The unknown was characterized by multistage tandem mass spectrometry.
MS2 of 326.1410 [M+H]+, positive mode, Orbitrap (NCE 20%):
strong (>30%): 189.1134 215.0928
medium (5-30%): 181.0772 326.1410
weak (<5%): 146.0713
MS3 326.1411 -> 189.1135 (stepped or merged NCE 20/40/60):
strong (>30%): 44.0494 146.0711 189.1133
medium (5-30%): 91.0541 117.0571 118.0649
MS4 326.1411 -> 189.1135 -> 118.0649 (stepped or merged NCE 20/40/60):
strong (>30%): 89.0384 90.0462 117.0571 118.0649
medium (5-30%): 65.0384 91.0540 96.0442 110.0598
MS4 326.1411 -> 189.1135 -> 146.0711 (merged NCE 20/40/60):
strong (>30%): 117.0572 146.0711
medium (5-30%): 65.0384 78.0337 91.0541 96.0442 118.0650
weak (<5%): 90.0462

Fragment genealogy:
C17H17FN5O+ -(C7H4FNO)-> C10H13N4+ -(C2H5N)-> C8H8N3+
Formula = C17H16FN5O
Smiles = O=C(NCCn1ccc(-c2ccccn2)n1)Nc1ccc(F)cc1
